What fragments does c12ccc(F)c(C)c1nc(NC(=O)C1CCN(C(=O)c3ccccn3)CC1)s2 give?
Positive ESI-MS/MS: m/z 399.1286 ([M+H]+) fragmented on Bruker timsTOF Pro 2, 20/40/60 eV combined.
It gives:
strong (>30%): 78.0351 183.0396 189.1029 217.0980 399.1294
medium (5-30%): 106.0299 135.0562 288.0612
weak (<5%): 199.0875 259.0709 276.0972
CCS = 187.3
